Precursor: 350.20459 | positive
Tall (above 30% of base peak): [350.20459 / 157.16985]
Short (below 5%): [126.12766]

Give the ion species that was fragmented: [M+H]+
Neutral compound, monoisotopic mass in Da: 349.1977
Formulas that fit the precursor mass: C16H26F3N3O2 (-1.1 ppm), C11H27ClF3N7 (+1.3 ppm), C17H30F2NO2P (-2.6 ppm), C9H23F4N9O (+3.3 ppm); 14 CHNOPSFCl formulas within 5 ppm
Q: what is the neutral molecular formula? C16H26F3N3O2
Product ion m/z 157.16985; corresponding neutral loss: C7H6F3NO2
Write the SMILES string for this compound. CN(CCC1CCCCN1C)C(=O)C1CCC(C(F)(F)F)NC1=O
Instrument: Orbitrap ID-X
Collision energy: NCE 20%
